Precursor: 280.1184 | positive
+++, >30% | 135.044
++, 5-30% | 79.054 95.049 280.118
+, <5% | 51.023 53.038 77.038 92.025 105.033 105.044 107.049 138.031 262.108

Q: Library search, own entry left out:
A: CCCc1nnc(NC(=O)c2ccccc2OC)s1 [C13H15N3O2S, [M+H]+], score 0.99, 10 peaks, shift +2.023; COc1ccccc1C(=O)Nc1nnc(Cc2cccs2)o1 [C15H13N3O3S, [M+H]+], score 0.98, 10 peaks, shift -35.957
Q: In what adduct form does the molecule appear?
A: [M+H]+
Q: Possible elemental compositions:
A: C14H17NO5 (+1.6 ppm), C11H18FNO6 (-2.5 ppm), C7H15ClFN9 (-4.2 ppm); 9 CHNOPSFCl formulas within 5 ppm
Q: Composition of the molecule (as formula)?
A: C14H17NO5
Q: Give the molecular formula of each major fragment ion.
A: 135.044 C8H7O2+, 95.049 C6H7O+, 79.054 C6H7+
Q: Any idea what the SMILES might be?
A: COc1ccccc1C(=O)N1CCOCC1CC(=O)O
Q: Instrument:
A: Orbitrap ID-X
Q: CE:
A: NCE 15/20/60 merged
